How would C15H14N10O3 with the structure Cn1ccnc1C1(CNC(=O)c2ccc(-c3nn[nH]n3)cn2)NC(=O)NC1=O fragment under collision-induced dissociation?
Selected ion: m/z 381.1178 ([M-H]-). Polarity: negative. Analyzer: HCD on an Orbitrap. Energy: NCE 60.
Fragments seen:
m, 5-30%: 90.0343 96.0450 141.0453 143.0608 164.0331
s, >30%: 41.9980 133.0401 179.0567
